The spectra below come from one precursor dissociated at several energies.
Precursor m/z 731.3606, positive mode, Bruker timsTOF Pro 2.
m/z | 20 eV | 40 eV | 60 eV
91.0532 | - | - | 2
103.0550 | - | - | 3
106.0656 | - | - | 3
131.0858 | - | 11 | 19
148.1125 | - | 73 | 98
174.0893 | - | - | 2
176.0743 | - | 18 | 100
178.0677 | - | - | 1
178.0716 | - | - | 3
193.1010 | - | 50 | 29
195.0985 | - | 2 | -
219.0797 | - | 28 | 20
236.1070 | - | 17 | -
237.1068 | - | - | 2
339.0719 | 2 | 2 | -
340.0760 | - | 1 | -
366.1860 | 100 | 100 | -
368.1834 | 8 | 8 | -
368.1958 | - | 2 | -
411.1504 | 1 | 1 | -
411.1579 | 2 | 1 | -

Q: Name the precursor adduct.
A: [2M+H]+
Q: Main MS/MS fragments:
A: 219.0797 C8H15N2O3S+, 176.0743 C7H14NO2S+, 148.1125 C10H14N+, 131.0858 C10H11+
Q: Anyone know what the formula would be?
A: C18H27N3O3S
Q: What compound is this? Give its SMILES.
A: CS(=O)(=O)N1CCC(CNC(=O)NCC2(c3ccccc3)CC2)CC1
Q: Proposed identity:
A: 1-[(1-methanesulfonylpiperidin-4-yl)methyl]-3-[(1-phenylcyclopropyl)methyl]urea
